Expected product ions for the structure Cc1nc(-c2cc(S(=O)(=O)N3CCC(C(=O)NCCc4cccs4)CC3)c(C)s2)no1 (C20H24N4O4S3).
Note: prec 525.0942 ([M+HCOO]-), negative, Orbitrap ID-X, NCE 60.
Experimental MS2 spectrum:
intense (> 30 %): m/z 44.9976	136.0091 [C6H4N2S-]
moderate (5–30 %): m/z 83.0243 [C3H3N2O-]	137.0170 [C6H5N2S-]	199.9710
faint (≤ 5 %): m/z 135.0014 [C6H3N2S-]	152.0040	237.1055 [C12H17N2OS-]
